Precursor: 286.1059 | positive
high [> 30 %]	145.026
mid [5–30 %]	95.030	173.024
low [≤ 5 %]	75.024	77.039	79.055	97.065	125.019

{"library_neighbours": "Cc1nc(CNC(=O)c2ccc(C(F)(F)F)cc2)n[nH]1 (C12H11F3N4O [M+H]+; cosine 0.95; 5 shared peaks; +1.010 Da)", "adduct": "[M+H-H2O]+", "neutral_mass": "303.1082", "formula": "C14H16F3NO3", "fragments": "145.026 C7H4F3+, 125.019 C7H3F2+, 77.039 C6H5+", "diagnostic_ions": "77.039 = phenyl", "smiles": "O=C(NCC1(O)CCOCC1)c1ccc(C(F)(F)F)cc1", "instrument": "Bruker timsTOF Pro 2", "collision_energy": "60 eV", "ccs": "162.9"}
